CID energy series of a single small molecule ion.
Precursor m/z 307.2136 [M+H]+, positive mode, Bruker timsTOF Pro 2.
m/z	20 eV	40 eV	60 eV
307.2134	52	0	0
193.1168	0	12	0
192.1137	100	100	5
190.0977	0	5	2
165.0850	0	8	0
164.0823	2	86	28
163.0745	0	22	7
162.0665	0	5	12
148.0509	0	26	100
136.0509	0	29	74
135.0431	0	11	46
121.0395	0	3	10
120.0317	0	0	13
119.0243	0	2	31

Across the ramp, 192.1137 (C10H14N3O+) is the base peak at the low end and 148.0509 (C7H6N3O+) at the high end.
Formula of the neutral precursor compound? C16H26N4O2. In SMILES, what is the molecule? CCN(CC)c1ccc(NC(=O)N2CC(C)OC(C)C2)cn1.
